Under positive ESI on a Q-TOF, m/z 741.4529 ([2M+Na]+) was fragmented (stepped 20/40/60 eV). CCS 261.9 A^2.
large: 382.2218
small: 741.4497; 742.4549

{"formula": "C19H29N5O2", "precursor_ion": "C38H58N10NaO4+"}
